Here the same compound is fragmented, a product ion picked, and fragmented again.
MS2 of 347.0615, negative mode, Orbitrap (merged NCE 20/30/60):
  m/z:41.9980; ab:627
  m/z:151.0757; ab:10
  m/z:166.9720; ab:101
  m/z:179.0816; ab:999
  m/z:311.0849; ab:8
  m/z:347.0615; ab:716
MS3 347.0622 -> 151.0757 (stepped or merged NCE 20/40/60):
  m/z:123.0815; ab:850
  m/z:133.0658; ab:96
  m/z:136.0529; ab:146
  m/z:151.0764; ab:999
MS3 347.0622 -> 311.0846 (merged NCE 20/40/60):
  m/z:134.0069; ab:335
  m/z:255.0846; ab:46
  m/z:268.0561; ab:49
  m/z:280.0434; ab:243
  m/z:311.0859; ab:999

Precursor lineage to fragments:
C17H16ClN2O2S- -(ClH)-> C17H15N2O2S-
adduct	[M-H]-
formula	C17H17ClN2O2S
name	3-Chloro-N'-[(1Z)-3,3-dimethyl-5-oxocyclohexylidene]-1-benzothiophene-2-carbohydrazide
smiles	CC1(C)CC(=O)CC(=NNC(=O)c2sc3ccccc3c2Cl)C1
